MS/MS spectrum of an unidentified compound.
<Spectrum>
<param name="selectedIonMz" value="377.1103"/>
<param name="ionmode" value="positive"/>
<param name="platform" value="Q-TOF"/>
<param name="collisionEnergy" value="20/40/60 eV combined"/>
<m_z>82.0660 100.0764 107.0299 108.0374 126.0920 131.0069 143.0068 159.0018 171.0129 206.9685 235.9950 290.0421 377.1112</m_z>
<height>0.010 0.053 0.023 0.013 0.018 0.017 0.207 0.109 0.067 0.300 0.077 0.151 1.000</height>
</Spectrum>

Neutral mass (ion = [M+H]+): 377.1103 - 1.0073 = 376.1030 Da.
Accurate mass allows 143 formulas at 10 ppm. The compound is C16H22ClFN2O3S (+1.7 ppm, 6 rings plus double bonds).
What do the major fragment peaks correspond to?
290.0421 C12H14ClFNO2S+, loss of morpholine (C4H9NO)
235.9950 C8H8ClFNO2S+, loss of C8H15NO
206.9685 C7H5ClFO2S+, loss of C9H18N2O
100.0764 C5H10NO+, loss of C11H13ClFNO2S; methylene-morpholinium
It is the C16H22ClFN2O3S compound drawn as Cc1cc(S(=O)(=O)N2CCCC2CN2CCOCC2)c(Cl)cc1F.
